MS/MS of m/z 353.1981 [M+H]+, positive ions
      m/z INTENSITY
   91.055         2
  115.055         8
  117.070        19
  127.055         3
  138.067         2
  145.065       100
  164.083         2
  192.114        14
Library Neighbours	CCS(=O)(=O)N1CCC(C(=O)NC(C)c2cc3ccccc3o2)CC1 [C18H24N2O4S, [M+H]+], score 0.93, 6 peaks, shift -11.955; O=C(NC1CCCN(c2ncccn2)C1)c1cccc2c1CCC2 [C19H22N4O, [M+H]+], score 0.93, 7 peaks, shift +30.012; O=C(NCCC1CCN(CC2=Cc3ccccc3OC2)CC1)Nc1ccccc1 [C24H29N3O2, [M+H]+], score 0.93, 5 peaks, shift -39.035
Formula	C20H24N4O2
Fragments	192.114 C10H14N3O+; 145.065 C10H9O+; 117.070 C9H9+; 115.055 C9H7+
Smiles	CC(NC1CCCN(c2nccn(C)c2=O)C1)c1cc2ccccc2o1
Name	3-(3-{[1-(1-benzofuran-2-yl)ethyl]amino}piperidin-1-yl)-1-methyl-1,2-dihydropyrazin-2-one
Instrument	Bruker timsTOF Pro 2
Collision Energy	40 eV
Ccs	185.9
